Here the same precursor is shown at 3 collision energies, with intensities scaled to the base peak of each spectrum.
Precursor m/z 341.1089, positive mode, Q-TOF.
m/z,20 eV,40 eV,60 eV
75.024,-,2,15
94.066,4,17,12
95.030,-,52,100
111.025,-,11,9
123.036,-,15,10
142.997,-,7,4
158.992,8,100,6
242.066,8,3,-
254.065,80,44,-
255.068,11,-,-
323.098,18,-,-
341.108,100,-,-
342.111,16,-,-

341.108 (C14H18FN4O3S+) is most intense at low collision energy but is overtaken by 95.030 (C6H4F+) at high collision energy.
What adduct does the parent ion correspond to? [M+H]+
Identify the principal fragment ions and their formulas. 323.098 C14H16FN4O2S+, 254.065 C12H13FNO2S+, 158.992 C6H4FO2S+, 95.030 C6H4F+
Give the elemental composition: C14H17FN4O3S
Q: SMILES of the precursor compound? O=S(=O)(c1ccccc1F)N1CCCC(O)(Cn2ccnn2)C1
Which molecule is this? 1-(2-fluorobenzenesulfonyl)-3-[(1H-1,2,3-triazol-1-yl)methyl]piperidin-3-ol
